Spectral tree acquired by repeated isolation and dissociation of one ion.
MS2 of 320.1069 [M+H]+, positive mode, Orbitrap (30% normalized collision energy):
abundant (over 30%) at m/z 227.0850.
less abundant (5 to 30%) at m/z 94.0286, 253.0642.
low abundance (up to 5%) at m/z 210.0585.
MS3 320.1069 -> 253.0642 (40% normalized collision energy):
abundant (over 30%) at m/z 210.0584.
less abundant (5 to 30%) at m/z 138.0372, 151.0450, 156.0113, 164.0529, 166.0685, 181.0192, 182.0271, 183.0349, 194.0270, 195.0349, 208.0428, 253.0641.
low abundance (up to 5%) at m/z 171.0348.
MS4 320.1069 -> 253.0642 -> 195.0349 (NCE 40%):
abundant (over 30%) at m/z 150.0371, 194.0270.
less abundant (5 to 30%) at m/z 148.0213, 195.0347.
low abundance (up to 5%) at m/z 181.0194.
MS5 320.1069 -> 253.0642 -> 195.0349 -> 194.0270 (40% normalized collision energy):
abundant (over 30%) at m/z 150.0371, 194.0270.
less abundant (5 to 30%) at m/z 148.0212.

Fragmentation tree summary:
C15H18N3O3S+ -(C4H5N)-> C11H13N2O3S+ -(C2H4NO)-> C9H9NO2S+ -(H)-> C9H8NO2S+
What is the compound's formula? C15H17N3O3S. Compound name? 4-methyl-2-[1-(1H-pyrrole-2-carbonyl)piperidin-4-yl]-1,3-thiazole-5-carboxylic acid. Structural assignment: Cc1nc(C2CCN(C(=O)c3ccc[nH]3)CC2)sc1C(=O)O.
